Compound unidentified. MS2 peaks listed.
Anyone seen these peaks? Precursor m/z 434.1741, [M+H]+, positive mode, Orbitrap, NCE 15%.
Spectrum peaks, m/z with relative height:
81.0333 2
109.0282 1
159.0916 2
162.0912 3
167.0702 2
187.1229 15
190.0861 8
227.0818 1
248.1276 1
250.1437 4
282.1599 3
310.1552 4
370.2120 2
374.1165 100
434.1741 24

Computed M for [M+H]+: 434.1741 - 1.0073 = 433.1668
Mass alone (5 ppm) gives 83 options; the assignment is C21H27N3O5S, error -0.7 ppm, RDBE 10.
Breaking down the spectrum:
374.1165 C18H20N3O4S+, loss of C3H8O
310.1552 C18H20N3O2+, loss of C3H8O3S
250.1437 C14H20NO3+, loss of C7H8N2O2S
190.0861 C11H12NO2+, loss of C10H16N2O3S
187.1229 C12H15N2+, loss of C9H13NO5S
Interpreted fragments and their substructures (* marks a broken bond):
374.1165 *Cc1ccc(C(=O)N2CCC(N3c4ccccc4N(C)S3(=O)=O)CC2)o1
250.1437 *C1CCN(C(=O)c2ccc(COC(C)C)o2)CC1
190.0861 *Cc1ccc(C(=O)N2CCC(*)CC2)o1
Solution: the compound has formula C21H27N3O5S and SMILES CC(C)OCc1ccc(C(=O)N2CCC(N3c4ccccc4N(C)S3(=O)=O)CC2)o1.
